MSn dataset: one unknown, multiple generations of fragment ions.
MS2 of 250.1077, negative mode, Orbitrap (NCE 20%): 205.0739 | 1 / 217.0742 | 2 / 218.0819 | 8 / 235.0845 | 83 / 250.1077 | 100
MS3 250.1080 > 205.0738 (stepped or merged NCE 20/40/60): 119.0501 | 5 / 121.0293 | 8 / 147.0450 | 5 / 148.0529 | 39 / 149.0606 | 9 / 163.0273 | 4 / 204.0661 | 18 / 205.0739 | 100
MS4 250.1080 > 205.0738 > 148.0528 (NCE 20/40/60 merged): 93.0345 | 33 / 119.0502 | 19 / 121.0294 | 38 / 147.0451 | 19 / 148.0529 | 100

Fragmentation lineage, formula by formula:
C13H16NO4- -(C2H5O)-> C11H11NO3- -(C2H3NO)-> C9H8O2-
adduct	[M-H]-
formula	C13H17NO4
smiles	C=CCc1cc(OC)c(O)c(C(=O)NCCO)c1
name	Alibendol
